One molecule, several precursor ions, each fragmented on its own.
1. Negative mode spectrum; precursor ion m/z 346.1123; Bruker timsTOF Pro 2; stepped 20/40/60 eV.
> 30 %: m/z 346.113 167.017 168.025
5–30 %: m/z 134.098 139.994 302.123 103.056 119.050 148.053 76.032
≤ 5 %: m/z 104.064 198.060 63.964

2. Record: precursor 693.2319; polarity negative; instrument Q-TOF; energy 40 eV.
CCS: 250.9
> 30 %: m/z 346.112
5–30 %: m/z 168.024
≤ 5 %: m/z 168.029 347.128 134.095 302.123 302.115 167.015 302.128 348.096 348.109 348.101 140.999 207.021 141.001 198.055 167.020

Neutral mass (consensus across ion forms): 347.1196 from 346.1123 as [M-H]-, 347.1196 from 693.2319 as [2M-H]-
Formula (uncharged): C18H21NO4S
Which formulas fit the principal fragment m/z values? from the [M-H]- precursor, 302.123 C17H20NO2S-, 168.025 C8H8O2S-, 167.017 C8H7O2S-, 139.994 C6H4O2S-, 134.098 C9H12N-
Name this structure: 3-{4-[(2,5-dimethylphenyl)(methyl)sulfamoyl]phenyl}propanoic acid
Write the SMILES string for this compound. c1cc(CCC(=O)O)ccc1S(=O)(=O)N(C)c1cc(C)ccc1C
